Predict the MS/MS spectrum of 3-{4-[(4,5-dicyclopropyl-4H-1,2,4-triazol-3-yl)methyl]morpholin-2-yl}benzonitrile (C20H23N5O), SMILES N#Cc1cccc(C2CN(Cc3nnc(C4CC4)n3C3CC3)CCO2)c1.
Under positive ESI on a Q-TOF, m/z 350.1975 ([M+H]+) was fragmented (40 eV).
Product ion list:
116.050   6.6 [C8H6N+] | 130.066   9.5 [C9H8N+] | 143.061   6.4 [C9H7N2+] | 144.081   2.9 [C10H10N+] | 150.103   27.5 [C8H12N3+] | 157.076   2.3 [C10H9N2+] | 162.103   3.7 [C9H12N3+] | 171.092   68.1 [C11H11N2+]
201.103   100.0 [C12H13N2O+]
